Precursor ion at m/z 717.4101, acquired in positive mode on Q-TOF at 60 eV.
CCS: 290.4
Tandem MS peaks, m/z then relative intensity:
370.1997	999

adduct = [2M+Na]+
neutral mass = 347.2097
formula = C20H29NO4
